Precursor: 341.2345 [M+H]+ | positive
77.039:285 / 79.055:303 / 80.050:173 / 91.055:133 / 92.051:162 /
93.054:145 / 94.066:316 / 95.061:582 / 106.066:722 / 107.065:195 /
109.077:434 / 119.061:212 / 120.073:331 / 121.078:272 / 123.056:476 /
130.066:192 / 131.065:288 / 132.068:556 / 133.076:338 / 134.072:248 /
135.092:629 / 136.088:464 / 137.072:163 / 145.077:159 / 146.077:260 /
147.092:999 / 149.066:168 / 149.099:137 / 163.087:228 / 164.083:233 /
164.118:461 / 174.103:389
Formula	C20H28N4O
Fragments	164.118 C9H14N3+, 147.092 C9H11N2+, 136.088 C7H10N3+, 135.092 C8H11N2+, 132.068 C8H8N2+, 123.056 C6H7N2O+, 106.066 C7H8N+, 95.061 C5H7N2+
Rdbe	9
Smiles	CCc1ccc(NC(=O)c2cn(C)nc2C2CCCNC2)cc1CC
Instrument	Bruker timsTOF Pro 2
Collision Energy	60 eV
Ccs	194.4
